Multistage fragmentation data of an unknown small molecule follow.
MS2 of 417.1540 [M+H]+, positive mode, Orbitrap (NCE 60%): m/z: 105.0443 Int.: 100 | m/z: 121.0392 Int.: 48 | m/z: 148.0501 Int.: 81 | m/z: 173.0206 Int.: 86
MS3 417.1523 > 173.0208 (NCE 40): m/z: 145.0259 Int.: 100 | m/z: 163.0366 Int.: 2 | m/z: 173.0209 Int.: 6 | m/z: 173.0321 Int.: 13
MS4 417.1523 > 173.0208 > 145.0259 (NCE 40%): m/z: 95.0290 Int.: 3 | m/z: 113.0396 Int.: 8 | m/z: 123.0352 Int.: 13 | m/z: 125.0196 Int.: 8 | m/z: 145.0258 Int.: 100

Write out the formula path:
C21H20F3N4O2+ -(C13H16N4O)-> C8H4F3O+ -(CO)-> C7H4F3+
1. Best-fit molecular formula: C21H19F3N4O2
2. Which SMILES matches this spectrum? c1cc(-c2noc(C3(NC(=O)c4ccc(C(F)(F)F)cc4)CCCCC3)n2)ccn1
3. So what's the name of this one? N-{1-[3-(pyridin-4-yl)-1,2,4-oxadiazol-5-yl]cyclohexyl}-4-(trifluoromethyl)benzamide
